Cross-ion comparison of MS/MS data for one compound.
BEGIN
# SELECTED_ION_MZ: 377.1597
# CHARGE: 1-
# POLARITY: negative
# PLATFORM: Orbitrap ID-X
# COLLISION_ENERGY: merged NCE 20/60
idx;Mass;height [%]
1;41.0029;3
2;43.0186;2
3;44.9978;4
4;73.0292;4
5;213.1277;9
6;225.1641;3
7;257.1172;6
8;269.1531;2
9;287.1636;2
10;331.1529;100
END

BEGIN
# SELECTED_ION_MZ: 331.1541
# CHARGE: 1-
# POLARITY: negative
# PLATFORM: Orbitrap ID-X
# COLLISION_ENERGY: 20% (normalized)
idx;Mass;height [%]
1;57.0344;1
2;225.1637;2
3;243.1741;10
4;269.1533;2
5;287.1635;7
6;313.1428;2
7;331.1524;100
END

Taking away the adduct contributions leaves 332.1615 from 377.1597 as [M+HCOO]-; 332.1614 from 331.1541 as [M-H]-.
formula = C19H24O5
fragments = from the [M-H]- precursor, 287.1635 C18H23O3-; 243.1741 C17H23O-
class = Diterpenoids
name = Gibberellin A4
smiles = C=C1CC23CC1CCC2C12CCC(O)C(C)(C(=O)O1)C2C3C(=O)O
reported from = Pisum sativum, Pinus sylvestris, Pinus attenuata, Gibberella fujikuroi, among others
